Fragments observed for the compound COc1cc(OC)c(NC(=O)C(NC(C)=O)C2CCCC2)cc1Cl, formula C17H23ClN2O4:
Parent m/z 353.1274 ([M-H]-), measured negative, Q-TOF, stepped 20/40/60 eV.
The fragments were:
MZ: 119.0009, h: 14 | MZ: 120.0092, h: 9 | MZ: 154.9776, h: 6 | MZ: 155.9860, h: 100 | MZ: 166.0873, h: 12 | MZ: 171.0094, h: 38 | MZ: 182.9732, h: 80 | MZ: 186.0327, h: 15 | MZ: 197.9966, h: 76 | MZ: 311.1170, h: 33 | MZ: 338.1046, h: 16 | MZ: 353.1278, h: 100
